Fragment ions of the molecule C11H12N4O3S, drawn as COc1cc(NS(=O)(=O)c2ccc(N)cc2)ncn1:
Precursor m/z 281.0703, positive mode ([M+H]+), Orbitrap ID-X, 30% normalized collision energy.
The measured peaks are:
strong (>30%): 156.011 126.066 108.044 92.049
medium (5-30%): 281.070 215.093 188.012
weak (<5%): 174.066 110.060 93.057
